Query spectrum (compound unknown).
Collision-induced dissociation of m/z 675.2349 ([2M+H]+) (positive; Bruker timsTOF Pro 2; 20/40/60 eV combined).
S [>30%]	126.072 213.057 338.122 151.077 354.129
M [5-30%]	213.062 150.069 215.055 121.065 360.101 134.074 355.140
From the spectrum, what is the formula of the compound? C17H20FNO3S. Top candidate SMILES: COc1cc(C(C)Nc2cc(C)ccc2F)ccc1S(C)(=O)=O. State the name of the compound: 2-fluoro-N-[1-(4-methanesulfonyl-3-methoxyphenyl)ethyl]-5-methylaniline.
